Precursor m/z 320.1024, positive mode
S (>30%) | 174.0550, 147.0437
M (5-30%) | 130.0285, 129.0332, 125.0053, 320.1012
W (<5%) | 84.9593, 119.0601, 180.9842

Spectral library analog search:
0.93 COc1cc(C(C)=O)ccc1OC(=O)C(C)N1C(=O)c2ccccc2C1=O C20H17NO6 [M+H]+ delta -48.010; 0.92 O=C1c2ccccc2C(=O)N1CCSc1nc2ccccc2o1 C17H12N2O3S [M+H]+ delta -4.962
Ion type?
[M+H]+
Exact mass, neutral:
319.0957
Identify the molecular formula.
C18H13N3O3
Precursor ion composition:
C18H14N3O3+
Which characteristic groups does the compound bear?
amide, imide, nitrile, benzene ring
Give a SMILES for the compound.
O=C(Nc1ccccc1C#N)C(C)N1C(=O)c2ccccc2C1=O
Instrument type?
Orbitrap ID-X
Which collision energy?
stepped or merged NCE 20/30/60
